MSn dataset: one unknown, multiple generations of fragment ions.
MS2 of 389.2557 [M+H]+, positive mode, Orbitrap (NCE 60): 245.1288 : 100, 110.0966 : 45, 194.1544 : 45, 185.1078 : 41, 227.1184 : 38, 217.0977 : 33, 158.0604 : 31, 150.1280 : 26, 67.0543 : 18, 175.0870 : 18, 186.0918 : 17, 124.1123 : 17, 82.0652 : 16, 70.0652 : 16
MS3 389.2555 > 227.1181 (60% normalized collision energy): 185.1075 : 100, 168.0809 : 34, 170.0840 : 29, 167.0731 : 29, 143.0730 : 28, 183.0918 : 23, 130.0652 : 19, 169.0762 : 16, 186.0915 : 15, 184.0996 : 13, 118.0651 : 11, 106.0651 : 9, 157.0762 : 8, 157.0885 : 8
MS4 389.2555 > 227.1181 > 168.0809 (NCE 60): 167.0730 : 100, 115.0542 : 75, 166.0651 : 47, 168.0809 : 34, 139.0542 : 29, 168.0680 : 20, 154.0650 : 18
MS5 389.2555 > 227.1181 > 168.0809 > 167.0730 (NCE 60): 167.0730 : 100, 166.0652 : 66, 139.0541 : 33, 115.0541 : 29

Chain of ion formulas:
C21H33N4O3+ -(C7H18N2O2)-> C14H15N2O+ -(C2H5NO)-> C12H10N+ -(H)-> C12H9N+
1. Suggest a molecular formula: C21H32N4O3
2. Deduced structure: CC(=O)Nc1ccc(C(=O)NCCCN2CCOCC2)c(N2CCCCC2)c1
3. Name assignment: 4-ACETAMIDO-N-[3-(MORPHOLIN-4-YL)PROPYL]-2-(PIPERIDIN-1-YL)BENZAMIDE
